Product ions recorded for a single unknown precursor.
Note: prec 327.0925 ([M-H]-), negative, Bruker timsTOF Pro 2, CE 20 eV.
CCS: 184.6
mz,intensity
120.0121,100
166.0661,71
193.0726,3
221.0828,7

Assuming [M-H]-, subtracting the adduct gives 327.0925 + 1.0073 = 328.0998 Da for the neutral.
Mass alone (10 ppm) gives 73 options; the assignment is C16H16N4O2S, error +1.2 ppm, RDBE 11.
Main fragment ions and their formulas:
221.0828 C13H9N4-, loss of C3H6O2S
120.0121 C3H6NO2S-, loss of C13H9N3
Confirmed: N(Cc1cn(-c2cccc3ccccc23)nn1)S(=O)(=O)C1CC1 (C16H16N4O2S).
